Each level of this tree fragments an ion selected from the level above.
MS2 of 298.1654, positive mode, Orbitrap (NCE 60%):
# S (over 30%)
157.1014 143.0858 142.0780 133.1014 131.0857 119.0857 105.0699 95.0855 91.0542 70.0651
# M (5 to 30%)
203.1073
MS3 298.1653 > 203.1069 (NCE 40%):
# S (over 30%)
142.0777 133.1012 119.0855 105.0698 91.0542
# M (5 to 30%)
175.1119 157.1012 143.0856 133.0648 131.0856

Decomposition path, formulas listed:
C15H24NO5+ -(C2H9NO3)-> C13H15O2+
Adduct: [M+NH4]+
Formula: C15H20O5
Np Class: Terpenoids > Sesquiterpenoids
Smiles: C=C1C(=O)OC2C1CCC(C)C1(CCC(=O)O1)C2(C)O
